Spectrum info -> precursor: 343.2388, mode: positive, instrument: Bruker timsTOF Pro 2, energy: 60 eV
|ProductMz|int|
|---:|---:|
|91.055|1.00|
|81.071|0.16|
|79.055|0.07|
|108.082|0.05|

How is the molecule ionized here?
[M+H]+
Calculate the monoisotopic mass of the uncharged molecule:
342.2307
What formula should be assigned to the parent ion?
C21H31N2O2+
Fragmentation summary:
108.082 C7H10N+, 91.055 C7H7+, 81.071 C6H9+, 79.055 C6H7+
State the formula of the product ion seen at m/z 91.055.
C7H7+
Going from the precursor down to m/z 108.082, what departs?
C14H21NO2
Which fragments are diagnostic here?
91.055 = benzyl/tropylium
Deduce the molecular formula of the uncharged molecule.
C21H30N2O2
Sum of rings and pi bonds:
8
Groups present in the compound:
amide; alcohol; tertiary amine; benzene ring; pyrrolidine
Best-matching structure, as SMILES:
O=C(NC1CCC2CN(Cc3ccccc3)CC21)C1CCC(O)CC1
What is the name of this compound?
N-{2-benzyl-octahydrocyclopenta[c]pyrrol-4-yl}-4-hydroxycyclohexane-1-carboxamide
